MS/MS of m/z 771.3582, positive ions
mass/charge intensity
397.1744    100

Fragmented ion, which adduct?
[2M+Na]+
Neutral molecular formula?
C20H26N2O5
Formula, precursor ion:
C40H52N4NaO10+
What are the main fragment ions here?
397.1744 C20H26N2NaO5+
Instrument:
Bruker timsTOF Pro 2
CE:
20 eV
CCS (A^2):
271.1
